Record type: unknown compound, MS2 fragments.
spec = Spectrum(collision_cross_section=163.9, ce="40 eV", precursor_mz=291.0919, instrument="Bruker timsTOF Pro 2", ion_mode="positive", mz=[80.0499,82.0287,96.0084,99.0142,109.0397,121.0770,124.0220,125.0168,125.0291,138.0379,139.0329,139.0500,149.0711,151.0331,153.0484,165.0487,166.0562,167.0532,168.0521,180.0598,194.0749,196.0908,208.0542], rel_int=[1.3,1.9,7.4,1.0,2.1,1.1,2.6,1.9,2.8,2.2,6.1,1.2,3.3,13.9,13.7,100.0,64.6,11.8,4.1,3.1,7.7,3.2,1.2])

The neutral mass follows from [M+H]+ as 291.0919 - 1.0073 = 290.0846 Da.
Formula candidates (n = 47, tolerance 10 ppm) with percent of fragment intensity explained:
C10H15FN4O3S -0.9 ppm, 98%
C11H19N2O3PS -2.7 ppm, 97%
C13H14N4O2S +3.0 ppm, 98%
C12H19ClN2O2S -3.3 ppm, 97%
C8H15ClN8S +6.0 ppm, 91%
Rather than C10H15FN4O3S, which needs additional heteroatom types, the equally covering C13H14N4O2S is selected (+3.0 ppm, RDBE 9).
Observed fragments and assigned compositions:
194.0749 C9H12N3S+, loss of C4H3NO2
166.0562 C8H10N2S+, loss of C5H5N2O2
165.0487 C8H9N2S+, loss of C5H6N2O2
153.0484 C7H9N2S+, loss of C6H6N2O2
151.0331 C7H7N2S+, loss of C6H8N2O2
139.0329 C6H7N2S+, loss of C7H8N2O2
96.0084 C4H2NO2+, loss of C9H13N3S
Structural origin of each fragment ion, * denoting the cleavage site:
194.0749 *N(C)Cc1c(C)nc2sc(C)cn12
166.0562 *Cc1c(C)nc2sc(C)cn12
165.0487 *Cc1c(C)nc2sc(C)cn12
153.0484 *c1c(C)nc2sc(C)cn12
Solution: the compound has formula C13H14N4O2S and SMILES c1cc(C(=O)N(C)Cc2c(C)nc3sc(C)cn23)no1.
